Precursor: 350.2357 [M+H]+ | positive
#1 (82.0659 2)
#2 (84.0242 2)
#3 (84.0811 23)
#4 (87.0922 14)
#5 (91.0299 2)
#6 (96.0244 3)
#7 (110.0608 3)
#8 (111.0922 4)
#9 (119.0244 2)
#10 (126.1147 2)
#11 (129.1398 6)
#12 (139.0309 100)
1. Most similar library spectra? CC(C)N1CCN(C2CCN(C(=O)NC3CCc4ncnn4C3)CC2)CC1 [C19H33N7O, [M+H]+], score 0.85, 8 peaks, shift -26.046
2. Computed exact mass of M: 349.2278
3. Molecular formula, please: C18H28FN5O
4. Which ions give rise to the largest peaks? 139.0309 C6H4FN2O+; 129.1398 C7H17N2+; 111.0922 C6H11N2+; 87.0922 C4H11N2+; 84.0811 C5H10N+
5. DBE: 7
6. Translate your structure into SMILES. C1CN(C(=O)Nc2ccncc2F)CCC1N1CCN(C(C)C)CC1
7. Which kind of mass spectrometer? Bruker timsTOF Pro 2
8. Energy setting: 60 eV
9. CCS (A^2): 174.1
